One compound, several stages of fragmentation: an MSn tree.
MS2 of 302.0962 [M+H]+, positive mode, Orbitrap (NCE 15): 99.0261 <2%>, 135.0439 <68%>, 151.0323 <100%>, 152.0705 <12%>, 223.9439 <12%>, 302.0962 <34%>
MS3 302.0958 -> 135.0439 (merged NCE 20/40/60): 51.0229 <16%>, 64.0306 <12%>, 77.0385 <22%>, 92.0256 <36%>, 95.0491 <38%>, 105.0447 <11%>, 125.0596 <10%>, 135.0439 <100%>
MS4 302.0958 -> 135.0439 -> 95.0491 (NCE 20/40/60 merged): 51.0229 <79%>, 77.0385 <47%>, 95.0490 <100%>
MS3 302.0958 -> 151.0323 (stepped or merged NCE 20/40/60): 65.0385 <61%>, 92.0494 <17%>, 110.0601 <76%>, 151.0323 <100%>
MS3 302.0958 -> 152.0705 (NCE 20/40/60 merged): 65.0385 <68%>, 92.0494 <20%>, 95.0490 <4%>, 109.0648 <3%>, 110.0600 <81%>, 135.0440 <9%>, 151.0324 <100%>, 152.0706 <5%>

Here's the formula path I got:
C15H16N3O2S+ -(C7H9N3S)-> C8H7O2+ -(C2O)-> C6H7O+
C15H16N3O2S+ -(C8H9NO2)-> C7H7N2S+
C15H16N3O2S+ -(C7H6N2S)-> C8H10NO2+
Elemental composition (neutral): C15H15N3O2S. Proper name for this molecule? 4-methoxy-N-[(3-methylpyridin-2-yl)carbamothioyl]benzamide. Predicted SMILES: COc1ccc(C(=O)NC(=S)Nc2ncccc2C)cc1.
